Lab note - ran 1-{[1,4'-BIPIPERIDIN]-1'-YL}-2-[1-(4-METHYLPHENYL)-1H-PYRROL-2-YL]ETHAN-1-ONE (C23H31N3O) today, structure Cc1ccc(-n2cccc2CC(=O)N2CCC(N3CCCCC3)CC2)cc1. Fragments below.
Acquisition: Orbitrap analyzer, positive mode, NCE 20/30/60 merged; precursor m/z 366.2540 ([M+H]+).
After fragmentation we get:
high, over 30%: 170.0961 [C12H12N+]	198.0910 [C13H12NO+]	366.2534 [C23H32N3O+] | mid, 5 to 30%: 56.0492 [C3H6N+]	84.0804 [C5H10N+]	86.0960 [C5H12N+]	155.0725 [C11H9N+]	169.1696 [C10H21N2+] | low, up to 5%: 55.0540 [C4H7+]	143.0852	281.1648 [C18H21N2O+]	283.1805 [C18H23N2O+]
